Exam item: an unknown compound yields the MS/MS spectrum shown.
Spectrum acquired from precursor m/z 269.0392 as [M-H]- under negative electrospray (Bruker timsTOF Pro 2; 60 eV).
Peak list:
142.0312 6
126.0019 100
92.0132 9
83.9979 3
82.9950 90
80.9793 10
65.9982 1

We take [M-H]-, so the intact neutral weighs 269.0392 + 1.0073 = 270.0465 Da.
10 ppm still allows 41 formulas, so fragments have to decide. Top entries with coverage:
C14H10N2O2S +0.7 ppm, 100%
C11H11FN2O3S -3.6 ppm, 100%
C8H12F2N2O4S -7.8 ppm, 100%
C6H9ClF2N6O2 +7.8 ppm, 100%
C7H15N2O5PS +9.4 ppm, 100%
Fragment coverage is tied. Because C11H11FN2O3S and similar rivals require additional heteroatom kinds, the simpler C14H10N2O2S is chosen (+0.7 ppm; RDBE 11).
Annotated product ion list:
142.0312 C9H4NO-, loss of C5H5NOS
126.0019 C5H4NOS-, loss of C9H5NO
82.9950 C4H3S-, loss of C10H6N2O2
80.9793 C4HS-, loss of C10H8N2O2
Substructures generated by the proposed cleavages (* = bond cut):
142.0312 *C(=O)Nc1cccc(C#C)c1
126.0019 *c1ccc(C(N)=O)s1
82.9950 *c1ccc(*)s1
80.9793 *c1ccc(*)s1
The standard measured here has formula C14H10N2O2S and structure C#Cc1cccc(NC(=O)c2ccc(C(N)=O)s2)c1.
